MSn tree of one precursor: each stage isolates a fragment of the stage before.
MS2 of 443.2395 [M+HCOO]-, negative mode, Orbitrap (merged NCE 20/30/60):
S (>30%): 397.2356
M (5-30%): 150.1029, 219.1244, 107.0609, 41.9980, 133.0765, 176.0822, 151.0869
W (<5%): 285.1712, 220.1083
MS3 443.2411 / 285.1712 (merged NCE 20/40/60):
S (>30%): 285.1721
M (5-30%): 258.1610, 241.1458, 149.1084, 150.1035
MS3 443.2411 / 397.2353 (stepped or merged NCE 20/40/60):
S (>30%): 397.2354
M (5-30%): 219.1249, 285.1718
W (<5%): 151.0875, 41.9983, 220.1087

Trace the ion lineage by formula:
C22H31N6O4-, minus CH2O2 gives C21H29N6O2-
From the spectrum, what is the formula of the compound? C21H30N6O2. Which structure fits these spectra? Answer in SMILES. Cc1cc(N2CCN(C(=O)c3n[nH]c4c3CC(C)OC4C)CC2)nc(C(C)C)n1.
